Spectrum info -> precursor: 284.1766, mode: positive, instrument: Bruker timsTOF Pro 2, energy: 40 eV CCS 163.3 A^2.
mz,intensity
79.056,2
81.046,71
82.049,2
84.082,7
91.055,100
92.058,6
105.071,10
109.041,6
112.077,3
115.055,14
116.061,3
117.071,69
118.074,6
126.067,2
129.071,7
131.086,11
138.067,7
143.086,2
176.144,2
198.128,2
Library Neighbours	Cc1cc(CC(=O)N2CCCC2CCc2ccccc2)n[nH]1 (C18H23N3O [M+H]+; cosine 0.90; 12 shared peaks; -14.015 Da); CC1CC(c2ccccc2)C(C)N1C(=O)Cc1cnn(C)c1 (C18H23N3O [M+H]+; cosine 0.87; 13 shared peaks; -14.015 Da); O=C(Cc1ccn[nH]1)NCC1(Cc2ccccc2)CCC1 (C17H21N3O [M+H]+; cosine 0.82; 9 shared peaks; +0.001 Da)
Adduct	[M+H]+
Formula	C17H21N3O
Diagnostic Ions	91.055 = benzyl/tropylium
Smiles	O=C(Cn1cccn1)N1CCCC1CCc1ccccc1
